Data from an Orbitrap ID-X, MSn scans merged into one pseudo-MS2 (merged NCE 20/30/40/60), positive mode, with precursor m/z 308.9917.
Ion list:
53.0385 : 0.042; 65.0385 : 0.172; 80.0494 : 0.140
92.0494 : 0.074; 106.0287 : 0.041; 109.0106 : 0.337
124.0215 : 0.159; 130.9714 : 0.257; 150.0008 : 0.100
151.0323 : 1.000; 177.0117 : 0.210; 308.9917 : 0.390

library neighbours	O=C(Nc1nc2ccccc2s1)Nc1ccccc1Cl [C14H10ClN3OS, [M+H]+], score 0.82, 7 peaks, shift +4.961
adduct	[M+H]+
neutral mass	307.9845
candidate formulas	C13H9ClN2OS2 (-0.2 ppm), C6H8F3N2O5PS (+0.2 ppm), C8H6F2N4O3S2 (-1.7 ppm), C12H5ClN2O6 (+2.6 ppm), C9H7F2N2O4PS (+3.9 ppm); 38 CHNOPSFCl formulas within 5 ppm
formula	C13H9ClN2OS2
fragments	177.0117 C8H5N2OS+; 151.0323 C7H7N2S+; 130.9714 C5H4ClS+; 124.0215 C6H6NS+; 109.0106 C6H5S+
smiles	c1cccc2nc(NC(=O)Cc3ccc(Cl)s3)sc12
